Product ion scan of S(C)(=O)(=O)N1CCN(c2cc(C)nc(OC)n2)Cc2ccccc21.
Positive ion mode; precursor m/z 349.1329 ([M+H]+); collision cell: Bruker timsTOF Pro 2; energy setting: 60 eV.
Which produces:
big peaks, > 30 %: 123.056 [C6H7N2O+],152.082 [C7H10N3O+] | mid-size peaks, 5–30 %: 130.065 [C9H8N+],140.083 [C6H10N3O+],173.072
Collision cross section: 170.8
